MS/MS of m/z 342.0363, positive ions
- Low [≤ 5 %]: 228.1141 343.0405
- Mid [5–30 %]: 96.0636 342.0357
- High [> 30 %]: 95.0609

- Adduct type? [M+H]+
- Identify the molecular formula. C15H12BrN5
- What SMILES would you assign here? Cn1nccc1CNc1c(C#N)cnc2c(Br)cccc12
- Instrument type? Bruker timsTOF Pro 2
- CE: 20 eV
- Collision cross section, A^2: 172.1
